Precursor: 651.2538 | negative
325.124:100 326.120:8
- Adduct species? [2M-H]-
- Determine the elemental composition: C15H22N2O4S
- Rings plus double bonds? 6
- Which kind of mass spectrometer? Bruker timsTOF Pro 2
- Which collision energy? 20 eV
- Collision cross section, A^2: 243.0
